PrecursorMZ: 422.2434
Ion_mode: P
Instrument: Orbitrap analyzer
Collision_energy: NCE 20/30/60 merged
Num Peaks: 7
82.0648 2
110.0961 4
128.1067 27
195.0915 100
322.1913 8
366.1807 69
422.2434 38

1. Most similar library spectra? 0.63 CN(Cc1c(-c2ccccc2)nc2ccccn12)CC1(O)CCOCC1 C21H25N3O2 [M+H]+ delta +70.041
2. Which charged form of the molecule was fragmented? [M+H]+
3. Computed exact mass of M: 421.2365
4. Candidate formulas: C25H31N3O3 (-1.0 ppm), C20H31F4N3O2 (+2.1 ppm), C18H31N9OS (-2.6 ppm); 34 CHNOPSFCl formulas within 5 ppm
5. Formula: C25H31N3O3
6. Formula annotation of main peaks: 366.1807 C21H24N3O3+; 322.1913 C20H24N3O+; 195.0915 C13H11N2+; 128.1067 C7H14NO+; 110.0961 C7H12N+
7. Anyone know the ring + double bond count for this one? 12
8. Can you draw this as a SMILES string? OCC(C1CCN(C(=O)OC(C)(C)C)CC1)n1c(-c2ccccc2)nc2ccccc21
